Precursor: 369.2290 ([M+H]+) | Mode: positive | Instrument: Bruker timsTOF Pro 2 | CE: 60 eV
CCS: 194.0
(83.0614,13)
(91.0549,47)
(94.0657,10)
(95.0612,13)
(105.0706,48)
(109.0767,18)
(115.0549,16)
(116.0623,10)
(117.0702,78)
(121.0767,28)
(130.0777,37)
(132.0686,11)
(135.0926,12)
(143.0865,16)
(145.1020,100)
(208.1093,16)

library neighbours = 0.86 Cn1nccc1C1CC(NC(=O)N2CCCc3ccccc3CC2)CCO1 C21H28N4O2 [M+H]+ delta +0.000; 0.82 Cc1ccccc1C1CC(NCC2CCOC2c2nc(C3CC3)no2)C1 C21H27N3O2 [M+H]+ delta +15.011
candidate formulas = C21H28N4O2 (+1.4 ppm), C11H29FN10OS (-3.6 ppm), C15H30F2N4O4 (-4.9 ppm), C19H27F3N4 (+8.0 ppm), C17H24N10 (+8.6 ppm); 41 CHNOPSFCl formulas within 10 ppm
formula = C21H28N4O2
fragments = 145.1020 C11H13+; 143.0865 C11H11+; 130.0777 C10H10+; 121.0767 C7H9N2+; 117.0702 C9H9+; 109.0767 C6H9N2+; 105.0706 C8H9+; 91.0549 C7H7+
rdbe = 10
groups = urea; benzene ring; pyrazole
smiles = c12ccccc1CN(C(=O)NC1CCOC(c3ccnn3C)C1)C(CC)C2
name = 3-ethyl-N-[2-(1-methyl-1H-pyrazol-5-yl)oxan-4-yl]-1,2,3,4-tetrahydroisoquinoline-2-carboxamide
